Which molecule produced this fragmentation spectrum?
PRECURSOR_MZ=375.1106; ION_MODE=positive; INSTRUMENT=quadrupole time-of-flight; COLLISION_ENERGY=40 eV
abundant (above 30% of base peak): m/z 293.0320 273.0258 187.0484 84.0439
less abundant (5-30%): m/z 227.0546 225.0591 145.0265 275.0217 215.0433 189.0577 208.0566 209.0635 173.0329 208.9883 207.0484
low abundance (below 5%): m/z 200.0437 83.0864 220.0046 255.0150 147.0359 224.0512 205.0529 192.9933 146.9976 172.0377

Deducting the [M+H]+ adduct from the precursor gives 375.1106 - 1.0073 = 374.1033 Da.
Of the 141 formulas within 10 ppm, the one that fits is C15H17F3N4O2S (+2.4 ppm, RDBE 8).
My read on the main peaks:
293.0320 C9H8F3N4O2S+, loss of C6H10
275.0217 C9H6F3N4OS+, loss of C6H12O
273.0258 C9H7F2N4O2S+, loss of C6H11F
208.9883 C7H4F3O2S+, loss of C8H14N4
145.0265 C7H4F3+, loss of C8H14N4O2S
83.0864 C6H11+, loss of C9H7F3N4O2S
Fragmentation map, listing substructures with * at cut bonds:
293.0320 *n1cnc(NS(=O)(=O)c2cccc(C(F)(F)F)c2)n1
208.9883 *S(=O)(=O)c1cccc(C(F)(F)F)c1
145.0265 *c1cccc(C(F)(F)F)c1
83.0864 *C1CCCCC1
Identified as O=S(=O)(Nc1ncn(C2CCCCC2)n1)c1cccc(C(F)(F)F)c1 (molecular formula C15H17F3N4O2S).
